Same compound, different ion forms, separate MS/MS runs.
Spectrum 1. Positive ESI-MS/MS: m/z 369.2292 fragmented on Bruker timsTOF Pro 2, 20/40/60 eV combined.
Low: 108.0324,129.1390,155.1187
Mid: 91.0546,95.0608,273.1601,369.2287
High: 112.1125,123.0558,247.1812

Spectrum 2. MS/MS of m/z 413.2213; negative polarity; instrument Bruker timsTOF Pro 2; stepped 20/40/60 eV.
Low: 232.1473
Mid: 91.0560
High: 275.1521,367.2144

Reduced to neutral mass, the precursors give 368.2219 from 369.2292 as [M+H]+, 368.2231 from 413.2213 as [M+HCOO]-.
Question: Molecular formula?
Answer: C21H28N4O2
Question: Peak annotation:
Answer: from the [M+HCOO]- precursor, 367.2144 C21H27N4O2-, 275.1521 C14H19N4O2-, 91.0560 C7H7-
Question: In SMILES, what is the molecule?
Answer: CCc1[nH]ncc1C(=O)N1CC(C)C(CCNC(=O)Cc2ccccc2)C1
Question: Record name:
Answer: rac-N-{2-[(3R,4R)-1-(5-ethyl-1H-pyrazole-4-carbonyl)-4-methylpyrrolidin-3-yl]ethyl}-2-phenylacetamide
